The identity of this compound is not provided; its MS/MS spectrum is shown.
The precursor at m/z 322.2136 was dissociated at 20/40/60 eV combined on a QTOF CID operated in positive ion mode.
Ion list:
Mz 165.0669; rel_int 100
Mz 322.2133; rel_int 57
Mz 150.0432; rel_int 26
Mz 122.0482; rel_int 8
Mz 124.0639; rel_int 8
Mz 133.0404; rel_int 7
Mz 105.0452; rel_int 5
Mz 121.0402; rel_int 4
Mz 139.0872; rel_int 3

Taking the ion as [M+H]+, the neutral mass is 322.2136 - 1.0073 = 321.2063 Da.
Exam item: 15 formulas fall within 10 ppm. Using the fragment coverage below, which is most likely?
C10H27N9OS +1.2 ppm, 69%
C17H27N3O3 +3.4 ppm, 100%
C12H28ClN7O +6.0 ppm, 78%
C10H24FN9O2 +8.2 ppm, 28%
best_formula=C17H27N3O3 ppm_error=+3.4 rdbe=6
With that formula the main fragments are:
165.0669 C8H9N2O2+, loss of C9H19NO
150.0432 C7H6N2O2+, loss of C10H22NO
133.0404 C7H5N2O+, loss of C10H23NO2
124.0639 C6H8N2O+, loss of C11H20NO2
122.0482 C6H6N2O+, loss of C11H22NO2
Portions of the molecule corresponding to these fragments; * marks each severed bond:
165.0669 *C(=O)Nc1ccc(OC)nc1C
133.0404 *C(=O)Nc1ccc(*)nc1C
Solution: 3-(6-methoxy-2-methylpyridin-3-yl)-1-[2-(2-methylpropyl)oxan-4-yl]urea (C17H27N3O3), SMILES COc1ccc(NC(=O)NC2CCOC(CC(C)C)C2)c(C)n1.
